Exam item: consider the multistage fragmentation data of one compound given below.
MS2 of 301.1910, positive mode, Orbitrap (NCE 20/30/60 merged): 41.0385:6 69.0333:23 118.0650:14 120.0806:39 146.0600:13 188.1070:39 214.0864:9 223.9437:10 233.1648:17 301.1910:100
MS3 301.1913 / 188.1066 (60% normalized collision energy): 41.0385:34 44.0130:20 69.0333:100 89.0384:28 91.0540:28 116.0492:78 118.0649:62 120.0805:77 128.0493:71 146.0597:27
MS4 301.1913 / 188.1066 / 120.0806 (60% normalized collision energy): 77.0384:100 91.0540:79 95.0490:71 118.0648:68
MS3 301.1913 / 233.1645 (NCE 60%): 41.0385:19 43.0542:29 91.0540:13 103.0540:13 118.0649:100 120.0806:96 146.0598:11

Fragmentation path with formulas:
C18H25N2O2+, minus C6H11NO gives C12H14NO+, minus C4H4O gives C8H10N+
C18H25N2O2+, minus C4H4O gives C14H21N2O+
ADDUCT	[M+H]+
FORMULA	C18H24N2O2
NAME	1-CYCLOPROPANECARBONYL-N-(3-METHYLBUTYL)-2,3-DIHYDRO-1H-INDOLE-4-CARBOXAMIDE
SMILES	CC(C)CCNC(=O)c1cccc2c1CCN2C(=O)C1CC1
